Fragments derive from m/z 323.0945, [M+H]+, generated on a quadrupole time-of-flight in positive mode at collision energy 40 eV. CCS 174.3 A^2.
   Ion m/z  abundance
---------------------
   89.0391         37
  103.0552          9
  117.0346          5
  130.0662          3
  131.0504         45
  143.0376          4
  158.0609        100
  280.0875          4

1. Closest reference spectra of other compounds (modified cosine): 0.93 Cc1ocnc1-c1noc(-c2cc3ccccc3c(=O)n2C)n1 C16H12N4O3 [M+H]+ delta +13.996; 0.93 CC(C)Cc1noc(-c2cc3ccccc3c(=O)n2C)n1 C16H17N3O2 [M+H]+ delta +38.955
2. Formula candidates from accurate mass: C11H19ClN4O3S (+1.8 ppm), C17H11FN4O2 (+1.9 ppm), C9H16ClFN8S (-5.9 ppm); 73 CHNOPSFCl formulas within 10 ppm
3. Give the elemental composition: C17H11FN4O2
4. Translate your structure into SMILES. Cn1c(-c2nc(-c3ccc(F)cn3)no2)cc2ccccc2c1=O
